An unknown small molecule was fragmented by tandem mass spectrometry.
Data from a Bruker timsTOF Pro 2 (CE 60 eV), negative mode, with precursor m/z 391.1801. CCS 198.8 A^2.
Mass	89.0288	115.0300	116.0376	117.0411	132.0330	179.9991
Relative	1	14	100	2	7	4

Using [M-H]-, the arithmetic 391.1801 + 1.0073 gives 392.1874 Da for M.
Neutral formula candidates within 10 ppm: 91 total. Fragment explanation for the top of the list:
C19H28N4O3S -2.1 ppm, 100%
C19H25F5N2O -3.4 ppm, 100%
C19H25FN4O4 +3.6 ppm, 100%
Candidates C19H28N4O3S and C19H25F5N2O explain the spectrum equally; C19H28N4O3S is correct (-2.1 ppm, RDBE 8).
Fragment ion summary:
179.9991 C7H4N2O2S-, loss of C12H23N2O
116.0376 C7H4N2-, loss of C12H23N2O3S
115.0300 C7H3N2-, loss of C12H24N2O3S
Which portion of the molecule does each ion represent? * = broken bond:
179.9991 *S(=O)(=O)c1cnc(C)c(C#N)c1
116.0376 *c1cnc(C)c(C#N)c1
115.0300 *c1cnc(C)c(C#N)c1
The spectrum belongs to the C19H28N4O3S compound Cc1ncc(S(=O)(=O)N2CCC(CN3CC(C)OC(C)C3)CC2)cc1C#N.
